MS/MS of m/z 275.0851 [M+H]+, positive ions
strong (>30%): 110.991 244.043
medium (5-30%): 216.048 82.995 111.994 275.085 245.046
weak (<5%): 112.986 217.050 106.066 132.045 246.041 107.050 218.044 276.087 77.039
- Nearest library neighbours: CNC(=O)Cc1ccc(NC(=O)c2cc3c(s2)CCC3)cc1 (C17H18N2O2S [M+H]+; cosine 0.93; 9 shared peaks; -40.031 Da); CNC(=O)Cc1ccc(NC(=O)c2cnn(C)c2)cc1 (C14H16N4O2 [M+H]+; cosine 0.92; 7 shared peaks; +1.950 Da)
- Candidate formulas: C14H14N2O2S (+0.8 ppm), C19H11FO (-5.7 ppm), C10H14N2O7 (-8.3 ppm), C11H16Cl2N4 (+9.6 ppm); 41 CHNOPSFCl formulas within 10 ppm
- Neutral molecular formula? C14H14N2O2S
- Annotate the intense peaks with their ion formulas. 244.043 C13H10NO2S+, 216.048 C12H10NOS+, 110.991 C5H3OS+
- Translate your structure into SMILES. c1ccsc1C(=O)Nc1ccc(CC(=O)NC)cc1
- Which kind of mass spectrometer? Bruker timsTOF Pro 2
- Collision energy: stepped 20/40/60 eV
- Collision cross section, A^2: 169.7
